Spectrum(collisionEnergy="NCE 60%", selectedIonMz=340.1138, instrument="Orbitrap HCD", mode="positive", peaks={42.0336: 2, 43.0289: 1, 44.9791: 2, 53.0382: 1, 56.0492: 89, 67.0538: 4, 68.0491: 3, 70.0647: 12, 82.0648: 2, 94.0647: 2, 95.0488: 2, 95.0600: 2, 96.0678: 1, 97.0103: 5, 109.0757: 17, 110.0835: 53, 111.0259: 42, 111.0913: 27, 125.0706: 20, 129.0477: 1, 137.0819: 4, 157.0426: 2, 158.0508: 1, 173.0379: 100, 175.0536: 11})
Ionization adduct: [M+H]+
Write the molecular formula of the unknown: C15H21N3O2S2
Which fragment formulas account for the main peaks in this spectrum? 173.0379 C6H9N2O2S+, 110.0835 C6H10N2+, 56.0492 C3H6N+
What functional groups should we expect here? sulfonamide; thiophene; pyrazole
Inferred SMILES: Cc1nn(C)c(C)c1S(=O)(=O)N(CCc1cccs1)C1CC1
